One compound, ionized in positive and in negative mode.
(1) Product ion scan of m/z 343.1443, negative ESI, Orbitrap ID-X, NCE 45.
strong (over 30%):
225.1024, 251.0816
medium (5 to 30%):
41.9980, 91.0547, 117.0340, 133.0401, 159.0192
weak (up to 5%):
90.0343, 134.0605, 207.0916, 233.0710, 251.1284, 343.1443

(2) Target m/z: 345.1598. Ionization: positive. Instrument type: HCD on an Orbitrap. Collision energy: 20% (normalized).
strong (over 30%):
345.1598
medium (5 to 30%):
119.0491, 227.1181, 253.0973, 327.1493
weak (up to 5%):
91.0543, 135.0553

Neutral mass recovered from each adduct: 344.1516 from 343.1443 as [M-H]-; 344.1525 from 345.1598 as [M+H]+.
- Based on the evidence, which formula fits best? C22H20N2O2
- Major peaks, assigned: from the [M+H]+ precursor, 327.1493 C22H19N2O+, 253.0973 C15H13N2O2+, 227.1181 C14H15N2O+, 119.0491 C8H7O+
- SMILES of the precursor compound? Cc1ccccc1C(=O)Nc1cccc(NC(=O)Cc2ccccc2)c1
